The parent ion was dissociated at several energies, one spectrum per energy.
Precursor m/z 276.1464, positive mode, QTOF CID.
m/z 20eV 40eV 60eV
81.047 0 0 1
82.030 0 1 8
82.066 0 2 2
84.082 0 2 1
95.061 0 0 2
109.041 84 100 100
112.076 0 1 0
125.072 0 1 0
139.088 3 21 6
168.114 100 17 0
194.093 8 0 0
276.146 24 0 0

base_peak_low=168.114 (C8H14N3O+); base_peak_high=109.041 (C5H5N2O+)
ADDUCT: [M+H]+
FRAGMENTS: 168.114 C8H14N3O+, 139.088 C7H11N2O+, 109.041 C5H5N2O+
FORMULA: C13H17N5O2
SMILES: Cc1noc(C2CCCN(C(=O)c3cn[nH]c3C)C2)n1
